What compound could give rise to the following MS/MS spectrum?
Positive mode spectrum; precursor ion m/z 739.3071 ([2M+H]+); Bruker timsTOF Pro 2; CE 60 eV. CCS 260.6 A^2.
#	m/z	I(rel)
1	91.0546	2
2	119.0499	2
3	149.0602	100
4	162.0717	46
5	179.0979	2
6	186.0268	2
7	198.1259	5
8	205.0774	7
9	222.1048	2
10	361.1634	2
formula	C20H20FN3O3
smiles	CC(NC(=O)NCCc1c[nH]c2ccc(F)cc12)c1ccc2c(c1)OCO2
